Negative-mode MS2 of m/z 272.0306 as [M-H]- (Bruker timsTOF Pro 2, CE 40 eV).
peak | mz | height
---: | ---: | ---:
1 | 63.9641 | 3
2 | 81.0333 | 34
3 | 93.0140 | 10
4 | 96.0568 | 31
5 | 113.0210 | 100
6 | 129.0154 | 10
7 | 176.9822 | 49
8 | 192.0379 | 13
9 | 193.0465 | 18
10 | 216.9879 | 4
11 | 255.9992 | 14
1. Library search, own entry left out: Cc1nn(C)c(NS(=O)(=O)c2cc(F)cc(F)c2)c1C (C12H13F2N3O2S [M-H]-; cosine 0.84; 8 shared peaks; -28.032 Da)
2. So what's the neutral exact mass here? 273.0384
3. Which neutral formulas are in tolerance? C10H9F2N3O2S (-1.7 ppm), C12H7N3O5 (-2.5 ppm), C12H13ClFNOS (-4.3 ppm); 38 CHNOPSFCl formulas within 10 ppm
4. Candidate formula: C10H9F2N3O2S
5. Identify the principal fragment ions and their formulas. 255.9992 C9H4F2N3O2S-; 176.9822 C6H3F2O2S-; 113.0210 C6H3F2-; 96.0568 C4H6N3-; 93.0140 C6H2F-
6. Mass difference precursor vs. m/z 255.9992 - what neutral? CH4
7. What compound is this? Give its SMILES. Cn1ccc(NS(=O)(=O)c2ccc(F)c(F)c2)n1
